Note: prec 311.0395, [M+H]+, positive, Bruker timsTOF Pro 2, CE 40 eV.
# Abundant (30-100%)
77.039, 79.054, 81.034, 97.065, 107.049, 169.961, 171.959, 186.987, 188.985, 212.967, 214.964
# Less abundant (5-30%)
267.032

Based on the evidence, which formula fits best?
C13H15BrN2O2
Which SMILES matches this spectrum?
Cc1cc(Br)cnc1NC(=O)C1CC2CCC1O2
